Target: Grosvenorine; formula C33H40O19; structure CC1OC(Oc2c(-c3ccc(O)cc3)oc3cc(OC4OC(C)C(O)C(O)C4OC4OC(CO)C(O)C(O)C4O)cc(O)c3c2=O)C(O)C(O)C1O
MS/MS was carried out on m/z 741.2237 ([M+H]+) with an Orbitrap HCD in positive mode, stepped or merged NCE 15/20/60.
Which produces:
(57.033 4) [C3H5O+]
(71.049 17) [C4H7O+]
(85.028 21) [C4H5O2+]
(129.054 18) [C6H9O3+]
(147.065 10) [C6H11O4+]
(287.055 100) [C15H11O6+]
(433.113 26) [C21H21O10+]
(595.165 19) [C27H31O15+]
